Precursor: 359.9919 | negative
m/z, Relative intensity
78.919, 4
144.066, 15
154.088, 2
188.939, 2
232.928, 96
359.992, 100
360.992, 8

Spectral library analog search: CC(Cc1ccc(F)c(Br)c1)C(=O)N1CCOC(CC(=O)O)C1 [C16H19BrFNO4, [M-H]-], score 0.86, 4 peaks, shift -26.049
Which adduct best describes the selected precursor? [M-H]-
Which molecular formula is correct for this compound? C13H16BrNO4S
Any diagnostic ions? 78.919 = bromide
Molecule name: 2-{4-[3-(4-bromothiophen-2-yl)propanoyl]morpholin-2-yl}acetic acid
Structure, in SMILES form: O=C(O)CC1CN(C(=O)CCc2cc(Br)cs2)CCO1
Instrument: Bruker timsTOF Pro 2
CE: 20 eV
CCS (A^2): 175.6
